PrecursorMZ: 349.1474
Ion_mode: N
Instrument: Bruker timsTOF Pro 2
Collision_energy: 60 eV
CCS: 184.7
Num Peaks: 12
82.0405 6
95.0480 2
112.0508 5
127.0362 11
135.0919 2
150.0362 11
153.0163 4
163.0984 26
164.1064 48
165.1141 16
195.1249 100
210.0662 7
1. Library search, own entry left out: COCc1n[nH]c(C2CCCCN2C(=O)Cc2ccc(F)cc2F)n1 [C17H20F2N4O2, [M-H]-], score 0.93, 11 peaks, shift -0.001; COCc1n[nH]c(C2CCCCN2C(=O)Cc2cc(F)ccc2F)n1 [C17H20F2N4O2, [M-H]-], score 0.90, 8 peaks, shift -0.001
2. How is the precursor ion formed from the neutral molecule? [M-H]-
3. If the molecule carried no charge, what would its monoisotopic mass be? 350.1554
4. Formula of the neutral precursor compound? C17H20F2N4O2
5. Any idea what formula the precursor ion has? C17H19F2N4O2-
6. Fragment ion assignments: 195.1249 C9H15N4O-, 165.1141 C8H13N4-, 163.0984 C8H11N4-
7. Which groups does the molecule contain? amide; methoxy; benzene ring; piperidine; aryl fluoride
8. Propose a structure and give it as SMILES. COCc1n[nH]c(C2CCCCN2C(=O)Cc2c(F)cccc2F)n1
